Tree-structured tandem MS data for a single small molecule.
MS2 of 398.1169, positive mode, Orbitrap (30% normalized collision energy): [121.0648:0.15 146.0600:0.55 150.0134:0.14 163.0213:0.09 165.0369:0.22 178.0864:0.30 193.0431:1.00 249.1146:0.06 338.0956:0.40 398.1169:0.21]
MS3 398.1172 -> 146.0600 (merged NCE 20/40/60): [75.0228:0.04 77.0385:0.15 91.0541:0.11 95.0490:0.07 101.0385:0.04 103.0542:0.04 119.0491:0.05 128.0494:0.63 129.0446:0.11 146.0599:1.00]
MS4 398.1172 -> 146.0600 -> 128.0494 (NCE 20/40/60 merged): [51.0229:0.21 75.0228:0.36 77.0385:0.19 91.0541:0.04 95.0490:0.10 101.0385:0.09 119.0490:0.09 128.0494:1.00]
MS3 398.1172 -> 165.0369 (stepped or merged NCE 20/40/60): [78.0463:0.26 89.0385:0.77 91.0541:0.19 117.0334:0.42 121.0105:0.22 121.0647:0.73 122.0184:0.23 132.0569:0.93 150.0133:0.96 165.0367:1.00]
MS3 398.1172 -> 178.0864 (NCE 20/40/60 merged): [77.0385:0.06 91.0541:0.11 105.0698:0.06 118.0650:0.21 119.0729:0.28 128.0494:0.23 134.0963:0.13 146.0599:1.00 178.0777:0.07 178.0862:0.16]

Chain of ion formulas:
C20H20N3O4S+ -(C11H12N2O3S)-> C9H8NO+ -(H2O)-> C9H6N+
C20H20N3O4S+ -(C10H8N2O2S)-> C10H12NO2+
Adduct: [M+H]+
Formula: C20H19N3O4S
Smiles: c1ccccc1CC(NC(=O)c1snnc1-c1ccc(OC)cc1)C(=O)OC
